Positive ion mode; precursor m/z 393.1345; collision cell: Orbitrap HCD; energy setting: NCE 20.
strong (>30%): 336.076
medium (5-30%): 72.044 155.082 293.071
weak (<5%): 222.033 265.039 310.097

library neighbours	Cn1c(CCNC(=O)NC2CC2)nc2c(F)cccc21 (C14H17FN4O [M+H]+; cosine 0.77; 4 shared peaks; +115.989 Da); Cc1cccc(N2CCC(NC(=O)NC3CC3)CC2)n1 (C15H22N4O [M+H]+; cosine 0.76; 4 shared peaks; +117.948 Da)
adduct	[M+H]+
formula	C16H20N6O4S
fragments	336.076 C13H14N5O4S+, 293.071 C12H13N4O3S+, 155.082 C7H11N2O2+, 72.044 C3H6NO+
smiles	n1nc(SC(C)C(=O)NC(=O)NC2CC2)n(CCC(N)=O)c1-c1ccco1
